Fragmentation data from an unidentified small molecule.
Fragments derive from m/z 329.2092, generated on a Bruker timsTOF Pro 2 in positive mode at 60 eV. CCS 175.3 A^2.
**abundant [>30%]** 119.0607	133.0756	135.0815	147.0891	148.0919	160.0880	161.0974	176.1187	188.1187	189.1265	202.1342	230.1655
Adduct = [M+H]+
Precursor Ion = C17H25N6O+
Formula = C17H24N6O
Rdbe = 9
Smiles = Cc1cc(N2CCCC(n3cc(CO)nn3)C2)nc(CC2CC2)n1
